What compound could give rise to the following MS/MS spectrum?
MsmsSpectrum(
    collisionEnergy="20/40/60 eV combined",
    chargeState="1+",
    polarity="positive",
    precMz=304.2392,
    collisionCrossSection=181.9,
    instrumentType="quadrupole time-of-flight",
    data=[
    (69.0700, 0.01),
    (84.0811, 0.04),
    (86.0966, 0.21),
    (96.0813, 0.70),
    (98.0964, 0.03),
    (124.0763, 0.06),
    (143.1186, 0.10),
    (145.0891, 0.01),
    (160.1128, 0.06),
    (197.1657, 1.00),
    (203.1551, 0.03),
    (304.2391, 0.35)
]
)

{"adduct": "[M+H]+", "formula": "C18H29N3O", "smiles": "Cc1ccccc1NC1CCN(CC(=O)NCC(C)C)CC1"}
